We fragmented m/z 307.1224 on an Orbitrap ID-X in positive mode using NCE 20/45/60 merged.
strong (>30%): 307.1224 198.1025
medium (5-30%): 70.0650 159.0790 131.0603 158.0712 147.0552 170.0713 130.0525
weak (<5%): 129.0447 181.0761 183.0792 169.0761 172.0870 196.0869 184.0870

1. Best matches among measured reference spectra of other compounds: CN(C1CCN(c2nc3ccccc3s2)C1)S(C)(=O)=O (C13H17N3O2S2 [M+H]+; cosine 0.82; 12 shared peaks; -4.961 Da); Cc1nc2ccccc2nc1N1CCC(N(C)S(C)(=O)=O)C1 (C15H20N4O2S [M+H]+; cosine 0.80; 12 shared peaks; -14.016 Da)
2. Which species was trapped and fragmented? [M+H]+
3. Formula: C14H18N4O2S
4. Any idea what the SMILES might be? CN(C1CCN(c2cnc3ccccc3n2)C1)S(C)(=O)=O
5. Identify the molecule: N-methyl-N-[1-(quinoxalin-2-yl)pyrrolidin-3-yl]methanesulfonamide
